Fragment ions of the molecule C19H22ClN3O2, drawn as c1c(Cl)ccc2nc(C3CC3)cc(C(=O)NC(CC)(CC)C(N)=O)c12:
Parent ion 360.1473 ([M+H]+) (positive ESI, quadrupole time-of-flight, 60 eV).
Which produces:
over 30%: [167.074	196.113	202.043	203.051	217.066	232.090]
5 to 30%: [190.043	216.058]
Collision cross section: 189.8
